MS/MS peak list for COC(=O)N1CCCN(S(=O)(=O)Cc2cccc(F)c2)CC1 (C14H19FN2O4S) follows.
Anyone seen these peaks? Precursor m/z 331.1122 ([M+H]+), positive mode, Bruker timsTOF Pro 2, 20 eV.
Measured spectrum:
strong (>30%)	109.046 [C7H6F+] 207.094 235.125 267.151 299.087 [C13H16FN2O3S+]
medium (5-30%)	157.098 [C7H13N2O2+] 205.065 331.113 [C14H20FN2O4S+]
